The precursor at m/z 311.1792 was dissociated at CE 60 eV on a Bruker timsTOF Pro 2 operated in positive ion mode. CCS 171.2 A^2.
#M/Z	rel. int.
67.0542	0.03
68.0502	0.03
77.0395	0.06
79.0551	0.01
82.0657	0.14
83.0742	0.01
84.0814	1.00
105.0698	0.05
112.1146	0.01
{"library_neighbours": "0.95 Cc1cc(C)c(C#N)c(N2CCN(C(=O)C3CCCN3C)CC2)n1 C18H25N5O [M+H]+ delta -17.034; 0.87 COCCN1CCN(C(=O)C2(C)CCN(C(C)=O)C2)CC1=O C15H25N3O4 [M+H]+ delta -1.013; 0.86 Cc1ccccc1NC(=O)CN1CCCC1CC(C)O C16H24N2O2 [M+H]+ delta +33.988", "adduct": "[M+H]+", "formula": "C16H26N2O2S", "fragments": "84.0814 C5H10N+; 82.0657 C5H8N+; 77.0395 C6H5+", "rdbe": "5", "smiles": "CCCN(C1CCNCC1)S(=O)(=O)c1ccccc1CC"}
